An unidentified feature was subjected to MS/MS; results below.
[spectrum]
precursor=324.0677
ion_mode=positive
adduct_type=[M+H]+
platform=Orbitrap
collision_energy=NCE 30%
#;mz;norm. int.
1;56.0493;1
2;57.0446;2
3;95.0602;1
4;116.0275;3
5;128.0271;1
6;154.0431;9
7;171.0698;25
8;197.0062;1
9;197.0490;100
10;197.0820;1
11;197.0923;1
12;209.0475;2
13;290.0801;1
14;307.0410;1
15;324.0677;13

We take [M+H]+, so the intact neutral weighs 324.0677 - 1.0073 = 323.0604 Da.
Elemental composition C13H14ClN5OS (-1.0 ppm, RDBE 9), picked from 42 formulas within 5 ppm.
Fragment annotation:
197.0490 C7H9N4OS+, loss of C6H6ClN
171.0698 C6H11N4S+, loss of C7H4ClNO
154.0431 C6H8N3S+, loss of C7H7ClN2O
The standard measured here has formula C13H14ClN5OS and structure Cc1nnc(N2CC(NC(=O)Nc3cccc(Cl)c3)C2)s1.
